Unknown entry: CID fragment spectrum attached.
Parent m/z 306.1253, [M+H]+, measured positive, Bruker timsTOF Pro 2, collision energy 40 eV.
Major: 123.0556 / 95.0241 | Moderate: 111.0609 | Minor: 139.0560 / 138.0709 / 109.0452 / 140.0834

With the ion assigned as [M+H]+, the free molecule has mass 306.1253 - 1.0073 = 305.1180.
Accurate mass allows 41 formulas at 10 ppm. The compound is C15H16FN3O3 (+1.5 ppm, 9 rings plus double bonds).
Annotated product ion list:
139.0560 C8H8FO+, loss of C7H9N3O2
123.0556 C6H7N2O+, loss of C9H10FNO2
111.0609 C7H8F+, loss of C8H9N3O3
95.0241 C4H3N2O+, loss of C11H14FNO2
Taken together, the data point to CCn1cc(C(=O)NC(C(=O)O)c2ccc(F)c(C)c2)cn1 (C15H16FN3O3).
